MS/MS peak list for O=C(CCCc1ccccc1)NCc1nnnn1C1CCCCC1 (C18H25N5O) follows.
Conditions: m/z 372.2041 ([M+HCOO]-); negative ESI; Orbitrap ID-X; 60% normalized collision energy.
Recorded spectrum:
41.0140;4 | 42.0093;25 | 44.9977;100 | 58.0293;7 = C2H4NO- | 123.0921;85 | 162.0916;14 = C10H12NO- | 244.1193;17 = C12H14N5O-
